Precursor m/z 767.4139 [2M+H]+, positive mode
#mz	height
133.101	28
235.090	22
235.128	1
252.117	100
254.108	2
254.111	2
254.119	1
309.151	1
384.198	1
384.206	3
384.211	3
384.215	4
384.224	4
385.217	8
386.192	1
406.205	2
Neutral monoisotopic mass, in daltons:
383.2031
Neutral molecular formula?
C22H29N3OS
Substance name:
4-{4H,5H,6H-cyclopenta[d][1,3]thiazol-2-yl}-N-[1-(3,4-dimethylphenyl)ethyl]piperidine-1-carboxamide
Elucidated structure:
Cc1ccc(C(C)NC(=O)N2CCC(c3nc4c(s3)CCC4)CC2)cc1C
MS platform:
Bruker timsTOF Pro 2
Collision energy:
40 eV
Collision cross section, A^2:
276.6
